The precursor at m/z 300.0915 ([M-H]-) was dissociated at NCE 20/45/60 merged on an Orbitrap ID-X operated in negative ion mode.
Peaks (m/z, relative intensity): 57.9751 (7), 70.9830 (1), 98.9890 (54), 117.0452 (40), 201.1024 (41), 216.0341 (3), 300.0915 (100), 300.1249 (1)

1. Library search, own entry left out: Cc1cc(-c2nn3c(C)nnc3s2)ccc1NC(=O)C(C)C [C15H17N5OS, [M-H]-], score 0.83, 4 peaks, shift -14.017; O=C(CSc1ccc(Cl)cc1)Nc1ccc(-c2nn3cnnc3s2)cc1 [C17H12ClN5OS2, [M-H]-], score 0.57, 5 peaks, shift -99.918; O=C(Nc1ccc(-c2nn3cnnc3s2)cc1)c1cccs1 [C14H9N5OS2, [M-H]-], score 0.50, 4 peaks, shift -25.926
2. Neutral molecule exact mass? 301.0997
3. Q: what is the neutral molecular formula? C14H15N5OS
4. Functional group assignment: amide, benzene ring
5. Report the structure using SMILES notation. CC(C)CC(=O)Nc1cccc(-c2nn3cnnc3s2)c1
